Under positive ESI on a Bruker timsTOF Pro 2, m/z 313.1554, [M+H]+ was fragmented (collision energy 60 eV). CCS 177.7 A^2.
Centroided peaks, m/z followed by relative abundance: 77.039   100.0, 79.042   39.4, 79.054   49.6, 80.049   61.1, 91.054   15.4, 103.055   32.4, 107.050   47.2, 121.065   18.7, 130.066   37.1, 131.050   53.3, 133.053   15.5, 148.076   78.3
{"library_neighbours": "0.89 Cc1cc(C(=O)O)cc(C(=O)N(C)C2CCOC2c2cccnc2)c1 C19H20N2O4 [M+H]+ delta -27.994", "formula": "C18H20N2O3", "fragments": "148.076 C9H10NO+, 131.050 C9H7O+, 130.066 C9H8N+, 107.050 C7H7O+, 80.049 C5H6N+, 79.054 C6H7+, 79.042 C5H5N+, 77.039 C6H5+", "smiles": "CN(C(=O)c1ccoc1C1CC1)C1CCOC1c1cccnc1"}
